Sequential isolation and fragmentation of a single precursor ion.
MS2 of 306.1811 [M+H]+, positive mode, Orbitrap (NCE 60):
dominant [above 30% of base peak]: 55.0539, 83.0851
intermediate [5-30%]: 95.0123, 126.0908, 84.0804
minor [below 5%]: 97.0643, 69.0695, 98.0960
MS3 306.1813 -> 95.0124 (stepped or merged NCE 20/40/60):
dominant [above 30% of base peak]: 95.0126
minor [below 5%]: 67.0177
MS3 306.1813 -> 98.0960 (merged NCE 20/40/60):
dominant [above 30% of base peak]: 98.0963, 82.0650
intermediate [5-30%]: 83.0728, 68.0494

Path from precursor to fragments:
C16H24N3O3+ -(C11H21N3O)-> C5H3O2+
C16H24N3O3+ -(C10H12N2O3)-> C6H12N+
FORMULA: C16H23N3O3
SMILES: c1coc(C(=O)N2CCN(C(=O)N3CCC(C)CC3)CC2)c1
NAME: 1-(2-furoyl)-4-[(4-methyl-1-piperidinyl)carbonyl]piperazine
